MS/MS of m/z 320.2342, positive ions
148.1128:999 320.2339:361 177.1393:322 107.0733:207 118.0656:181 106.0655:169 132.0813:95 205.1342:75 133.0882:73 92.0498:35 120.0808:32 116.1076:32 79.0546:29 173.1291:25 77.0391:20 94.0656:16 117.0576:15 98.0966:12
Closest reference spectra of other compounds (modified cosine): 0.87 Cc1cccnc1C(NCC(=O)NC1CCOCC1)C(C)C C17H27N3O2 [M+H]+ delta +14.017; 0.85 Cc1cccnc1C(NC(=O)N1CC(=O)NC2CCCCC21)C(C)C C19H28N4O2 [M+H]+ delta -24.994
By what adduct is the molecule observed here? [M+H]+
Molecular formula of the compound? C18H29N3O2
Annotate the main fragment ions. 177.1393 C11H17N2+; 148.1128 C10H14N+; 118.0656 C8H8N+; 107.0733 C7H9N+; 106.0655 C7H8N+
For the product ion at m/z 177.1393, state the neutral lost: C7H13NO2
From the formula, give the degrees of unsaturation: 6
What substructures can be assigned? amide; secondary amine; pyridine; morpholine
Q: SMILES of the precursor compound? c1cnc(C(NCC(=O)N2CC(C)OC(C)C2)C(C)C)c(C)c1
Which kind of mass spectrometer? Bruker timsTOF Pro 2
CE: 20/40/60 eV combined
CCS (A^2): 184.0
